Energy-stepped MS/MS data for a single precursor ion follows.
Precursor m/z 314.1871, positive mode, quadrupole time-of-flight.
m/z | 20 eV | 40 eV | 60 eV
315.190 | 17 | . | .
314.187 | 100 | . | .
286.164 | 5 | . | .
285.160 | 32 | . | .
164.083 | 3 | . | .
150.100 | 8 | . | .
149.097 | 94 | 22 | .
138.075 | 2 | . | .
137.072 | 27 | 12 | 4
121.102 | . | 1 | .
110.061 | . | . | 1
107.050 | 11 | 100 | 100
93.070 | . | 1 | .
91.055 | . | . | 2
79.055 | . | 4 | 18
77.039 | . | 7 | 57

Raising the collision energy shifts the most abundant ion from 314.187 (C18H24N3O2+) to 107.050 (C7H7O+).
Q: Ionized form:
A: [M+H]+
Q: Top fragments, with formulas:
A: 285.160 C17H21N2O2+; 149.097 C10H13O+; 137.072 C7H9N2O+; 107.050 C7H7O+; 79.055 C6H7+; 77.039 C6H5+
Q: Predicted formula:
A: C18H23N3O2
Q: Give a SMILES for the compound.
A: CC(C)Oc1cccc(Cn2cnc3c(c2=O)CCNCC3)c1
Q: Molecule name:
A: 3-{[3-(propan-2-yloxy)phenyl]methyl}-3H,4H,5H,6H,7H,8H,9H-pyrimido[4,5-d]azepin-4-one
